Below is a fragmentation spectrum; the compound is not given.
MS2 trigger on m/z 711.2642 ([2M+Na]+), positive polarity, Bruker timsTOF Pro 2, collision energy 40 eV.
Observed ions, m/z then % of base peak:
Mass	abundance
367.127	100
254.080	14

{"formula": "C18H20N2O5", "name": "4-{3-[5-(4-methylphenyl)-1,3-oxazol-2-yl]propanoyl}morpholine-3-carboxylic acid", "smiles": "Cc1ccc(-c2cnc(CCC(=O)N3CCOCC3C(=O)O)o2)cc1"}
